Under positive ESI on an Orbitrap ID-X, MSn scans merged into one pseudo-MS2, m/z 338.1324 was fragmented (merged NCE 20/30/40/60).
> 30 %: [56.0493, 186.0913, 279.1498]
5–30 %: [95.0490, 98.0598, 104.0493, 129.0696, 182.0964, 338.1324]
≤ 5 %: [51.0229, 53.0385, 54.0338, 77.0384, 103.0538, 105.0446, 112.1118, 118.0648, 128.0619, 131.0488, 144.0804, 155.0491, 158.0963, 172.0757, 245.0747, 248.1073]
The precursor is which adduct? [M+H]+. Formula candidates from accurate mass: C13H18F3N3O4 (+0.5 ppm), C19H19N3OS (+0.7 ppm), C17H21FNO3P (+2.4 ppm), C16H17F6N (-4.1 ppm), C24H16FN (-4.6 ppm); 30 CHNOPSFCl formulas within 5 ppm. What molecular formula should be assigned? C19H19N3OS. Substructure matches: amide; benzene ring. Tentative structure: c1cccc(NC(=O)C2=C(C)N(C)C(=S)NC2c2ccccc2)c1.
